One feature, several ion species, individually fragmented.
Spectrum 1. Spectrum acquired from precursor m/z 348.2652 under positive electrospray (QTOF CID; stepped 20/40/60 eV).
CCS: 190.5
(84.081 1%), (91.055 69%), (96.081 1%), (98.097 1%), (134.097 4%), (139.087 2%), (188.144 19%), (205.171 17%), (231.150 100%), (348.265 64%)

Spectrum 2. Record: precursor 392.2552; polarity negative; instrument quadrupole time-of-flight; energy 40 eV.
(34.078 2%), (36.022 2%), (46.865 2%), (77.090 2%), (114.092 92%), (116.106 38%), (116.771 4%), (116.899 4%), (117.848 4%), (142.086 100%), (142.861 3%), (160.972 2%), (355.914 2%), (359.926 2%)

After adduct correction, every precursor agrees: 347.2579 from 348.2652 as [M+H]+; 347.2570 from 392.2552 as [M+HCOO]-.
- Composition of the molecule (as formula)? C20H33N3O2
- Fragment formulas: from the [M+HCOO]- precursor, 142.086 C7H12NO2-; 116.106 C6H14NO-; 114.092 C6H12NO-
- Structure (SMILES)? CC(C)C(C)(CO)NC(=O)NCC1CCCN(Cc2ccccc2)C1
- Identify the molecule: 1-[(1-benzylpiperidin-3-yl)methyl]-3-(1-hydroxy-2,3-dimethylbutan-2-yl)urea
